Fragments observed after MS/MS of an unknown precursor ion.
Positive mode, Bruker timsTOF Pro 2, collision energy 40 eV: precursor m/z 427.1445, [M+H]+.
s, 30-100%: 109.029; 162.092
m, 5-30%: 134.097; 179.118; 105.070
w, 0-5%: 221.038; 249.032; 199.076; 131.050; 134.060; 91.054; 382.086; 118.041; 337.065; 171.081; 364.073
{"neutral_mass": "426.1362", "diagnostic_ions": "91.054 = benzyl/tropylium", "formula": "C21H22N4O4S", "name": "N-{4-[({[4-(dimethylcarbamoyl)phenyl]methyl}carbamoyl)methyl]-1,3-thiazol-2-yl}-2-methylfuran-3-carboxamide", "smiles": "Cc1occc1C(=O)Nc1nc(CC(=O)NCc2ccc(C(=O)N(C)C)cc2)cs1"}
